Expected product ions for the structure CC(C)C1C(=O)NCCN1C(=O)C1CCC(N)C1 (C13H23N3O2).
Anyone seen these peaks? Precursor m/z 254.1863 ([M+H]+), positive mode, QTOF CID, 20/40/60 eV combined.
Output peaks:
254.187;1.00 = C13H24N3O2+
143.119;0.70 = C7H15N2O+
112.076;0.54 = C6H10NO+
115.124;0.44 = C6H15N2+
138.092;0.34 = C8H12NO+
67.054;0.17 = C5H7+
72.081;0.09 = C4H10N+
84.081;0.09 = C5H10N+
69.070;0.07 = C5H9+
72.044;0.07 = C3H6NO+
98.097;0.07 = C6H12N+
237.160;0.06 = C13H21N2O2+
114.092;0.05 = C6H12NO+
209.164;0.05 = C12H21N2O+
125.108;0.03 = C7H13N2+
95.049;0.02 = C6H7O+
Ion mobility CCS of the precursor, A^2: 162.6
